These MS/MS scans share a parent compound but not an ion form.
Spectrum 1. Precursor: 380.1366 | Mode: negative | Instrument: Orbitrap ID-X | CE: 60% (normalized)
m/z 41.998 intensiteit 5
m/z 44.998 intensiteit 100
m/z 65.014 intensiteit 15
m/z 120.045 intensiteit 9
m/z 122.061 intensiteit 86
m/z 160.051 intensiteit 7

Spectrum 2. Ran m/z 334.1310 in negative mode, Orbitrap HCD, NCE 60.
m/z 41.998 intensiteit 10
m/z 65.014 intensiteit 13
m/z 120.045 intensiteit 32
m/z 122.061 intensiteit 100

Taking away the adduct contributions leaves 335.1384 from 380.1366 as [M+HCOO]-, 335.1383 from 334.1310 as [M-H]-.
Formula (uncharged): C18H17N5O2. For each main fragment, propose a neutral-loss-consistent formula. from the [M-H]- precursor, 122.061 C7H8NO-; 120.045 C7H6NO-; 41.998 CNO-. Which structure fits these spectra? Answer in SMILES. Cc1ccc(O)cc1Nc1ccnc(Nc2cccc(C(N)=O)c2)n1. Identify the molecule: Lck inhibitor 2.
